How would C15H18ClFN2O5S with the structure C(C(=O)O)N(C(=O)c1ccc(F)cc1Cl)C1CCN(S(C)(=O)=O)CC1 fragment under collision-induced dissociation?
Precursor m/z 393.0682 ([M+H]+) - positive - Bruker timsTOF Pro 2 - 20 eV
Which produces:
- Big peaks [30-100%]: 156.9857
- Mid-size peaks [5-30%]: 162.0587 [C6H12NO2S+] 191.0856 393.0685 [C15H19ClFN2O5S+]
- Small peaks [0-5%]: 160.0436 375.0608 [C15H17ClFN2O4S+]
CCS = 181.1
